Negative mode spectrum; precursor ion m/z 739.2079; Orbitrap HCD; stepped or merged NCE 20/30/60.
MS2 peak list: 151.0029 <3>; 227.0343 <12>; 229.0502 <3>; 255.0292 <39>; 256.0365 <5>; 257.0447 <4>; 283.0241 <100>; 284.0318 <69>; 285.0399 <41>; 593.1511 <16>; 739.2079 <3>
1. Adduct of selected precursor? [M-H]-
2. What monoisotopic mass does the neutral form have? 740.2164
3. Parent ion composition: C33H39O19-
4. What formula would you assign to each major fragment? 285.0399 C15H9O6-; 284.0318 C15H8O6-; 283.0241 C15H7O6-
5. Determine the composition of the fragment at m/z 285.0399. C15H9O6-
6. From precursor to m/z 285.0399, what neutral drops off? C18H30O13
7. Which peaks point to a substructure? 151.0029 = flavonoid A-ring RDA ion (1,3A-)
8. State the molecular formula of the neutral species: C33H40O19
9. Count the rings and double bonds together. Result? 14
10. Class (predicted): Flavonoids
11. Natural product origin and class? Shikimates and Phenylpropanoids / Flavonoids
12. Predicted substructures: phenol, alcohol, glycoside, benzene ring
13. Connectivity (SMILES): CC1OC(OCC2OC(Oc3c(-c4ccc(O)cc4)oc4cc(OC5OC(C)C(O)C(O)C5O)cc(O)c4c3=O)C(O)C(O)C2O)C(O)C(O)C1O
14. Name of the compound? Robinin
